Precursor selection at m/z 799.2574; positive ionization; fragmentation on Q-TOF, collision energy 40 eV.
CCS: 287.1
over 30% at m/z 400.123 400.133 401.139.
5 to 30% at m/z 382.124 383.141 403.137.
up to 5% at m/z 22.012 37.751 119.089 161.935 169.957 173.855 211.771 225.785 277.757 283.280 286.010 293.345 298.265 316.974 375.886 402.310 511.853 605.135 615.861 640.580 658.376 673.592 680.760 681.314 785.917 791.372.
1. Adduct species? [2M+H]+
2. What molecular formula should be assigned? C20H21N3O4S
3. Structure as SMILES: O=C(Nc1ccc(S(=O)(=O)N2CC3CC4CC3C2C4O)cc1)c1ccccn1
